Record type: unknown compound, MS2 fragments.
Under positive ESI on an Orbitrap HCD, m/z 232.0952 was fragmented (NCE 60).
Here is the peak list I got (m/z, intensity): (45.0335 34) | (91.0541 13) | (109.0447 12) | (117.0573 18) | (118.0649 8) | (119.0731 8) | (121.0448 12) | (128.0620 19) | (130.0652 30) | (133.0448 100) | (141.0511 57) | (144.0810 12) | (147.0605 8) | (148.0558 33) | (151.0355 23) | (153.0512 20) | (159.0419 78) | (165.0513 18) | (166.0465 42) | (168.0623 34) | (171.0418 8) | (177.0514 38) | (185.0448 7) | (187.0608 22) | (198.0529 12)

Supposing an [M+H]+ ion, M works out to 232.0952 - 1.0073 = 231.0879 Da.
6 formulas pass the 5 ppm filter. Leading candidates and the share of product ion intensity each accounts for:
C6H10FN7O2 -0.3 ppm, 25%
C11H12F3NO +3.6 ppm, 50%
C9H9N7O +4.6 ppm, 34%
m/z 109.0447 is explained by C11H12F3NO as C7H6F+; no subformula of C9H9N7O matches it.
Selected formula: C11H12F3NO (error +3.6 ppm, RDBE 5).
Going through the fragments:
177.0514 C11H7F2+, loss of FH6NO
168.0623 C9H8F2N+, loss of C2H5FO
166.0465 C9H6F2N+, loss of C2H7FO
159.0419 C8H6F3+, loss of C3H7NO
141.0511 C8H7F2+, loss of C3H6FNO
133.0448 C9H6F+, loss of C2H7F2NO
45.0335 C2H5O+, loss of C9H8F3N
Annotation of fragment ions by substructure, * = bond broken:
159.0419 *C(*)c1cccc(C(F)(F)F)c1
Assigned: Flumexadol / C11H12F3NO / FC(F)(F)c1cccc(C2CNCCO2)c1
